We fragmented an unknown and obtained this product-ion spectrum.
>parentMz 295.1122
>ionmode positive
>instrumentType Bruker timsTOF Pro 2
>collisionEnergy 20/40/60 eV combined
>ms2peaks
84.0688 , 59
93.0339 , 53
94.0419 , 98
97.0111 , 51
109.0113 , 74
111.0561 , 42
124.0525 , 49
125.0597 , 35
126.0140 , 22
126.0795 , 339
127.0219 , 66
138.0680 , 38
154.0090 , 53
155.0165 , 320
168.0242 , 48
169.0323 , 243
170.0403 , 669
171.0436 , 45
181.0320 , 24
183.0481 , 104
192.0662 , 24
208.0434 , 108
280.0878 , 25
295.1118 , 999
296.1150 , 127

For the [M+H]+ case the neutral comes to 295.1122 - 1.0073 = 294.1049 Da.
Exam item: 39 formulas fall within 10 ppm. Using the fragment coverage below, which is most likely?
C12H23O4PS -1.8 ppm, 71%
C12H12F2N6O +2.9 ppm, 80%
C14H18N2O3S +3.8 ppm, 95%
C9H19ClN6OS +6.7 ppm, 95%
C8H19N6O2PS +7.3 ppm, 95%
Parsimony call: C14H18N2O3S (+3.8 ppm, RDBE 7) beats C9H19ClN6OS, which covers the fragments equally but needs more heteroatom kinds.
Main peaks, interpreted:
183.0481 C9H11O2S+, loss of C5H8N2O
170.0403 C8H10O2S+, loss of C6H9N2O
169.0323 C8H9O2S+, loss of C6H10N2O
155.0165 C7H7O2S+, loss of C7H12N2O
126.0795 C6H10N2O+, loss of C8H9O2S
Suggested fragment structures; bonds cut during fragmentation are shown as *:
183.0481 *CSc1ccc(OC)c(OC)c1
170.0403 *Sc1ccc(OC)c(OC)c1
169.0323 *Sc1ccc(OC)c(OC)c1
126.0795 *Cc1nnc(C(C)C)o1
The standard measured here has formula C14H18N2O3S and structure COc1ccc(SCc2nnc(C(C)C)o2)cc1OC.
